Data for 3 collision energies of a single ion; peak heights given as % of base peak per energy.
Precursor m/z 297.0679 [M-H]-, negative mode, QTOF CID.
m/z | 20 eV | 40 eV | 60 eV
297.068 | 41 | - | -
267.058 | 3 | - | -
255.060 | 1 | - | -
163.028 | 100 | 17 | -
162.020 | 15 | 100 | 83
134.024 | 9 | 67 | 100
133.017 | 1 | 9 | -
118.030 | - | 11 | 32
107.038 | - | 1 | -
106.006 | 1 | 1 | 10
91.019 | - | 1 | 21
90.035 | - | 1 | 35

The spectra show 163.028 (C8H5NO3-) as the strongest signal at low energy, with 134.024 (C7H4NO2-) taking its place at high energy.
For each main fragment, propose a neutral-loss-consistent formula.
163.028 C8H5NO3-, 162.020 C8H4NO3-, 134.024 C7H4NO2-, 118.030 C7H4NO-, 91.019 C6H3O-, 90.035 C6H4N-
Predicted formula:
C16H11FN2O3
Predicted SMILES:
N#Cc1cc(COc2cccc3c2NC(=O)CO3)ccc1F
